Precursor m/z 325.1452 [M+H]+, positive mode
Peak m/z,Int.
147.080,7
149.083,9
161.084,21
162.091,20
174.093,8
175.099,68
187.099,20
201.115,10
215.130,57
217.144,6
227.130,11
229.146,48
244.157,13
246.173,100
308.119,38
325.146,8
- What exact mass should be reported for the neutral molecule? 324.1368
- What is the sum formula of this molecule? C13H20N6O2S
- Assign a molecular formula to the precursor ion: C13H21N6O2S+
- Structure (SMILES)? Cc1nc(N2CCCC(CNS(N)(=O)=O)C2)c2cc[nH]c2n1
- Instrument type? Bruker timsTOF Pro 2
- CE: 40 eV
- Collision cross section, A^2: 169.5
